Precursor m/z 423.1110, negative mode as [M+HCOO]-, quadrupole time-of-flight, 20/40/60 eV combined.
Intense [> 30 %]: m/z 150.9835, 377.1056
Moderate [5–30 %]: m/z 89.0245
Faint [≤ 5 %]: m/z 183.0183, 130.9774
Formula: C18H17F3N4S
Smiles: FC(F)(F)c1cc(CNc2ccc(-c3nnc4n3CCCC4)cc2)cs1
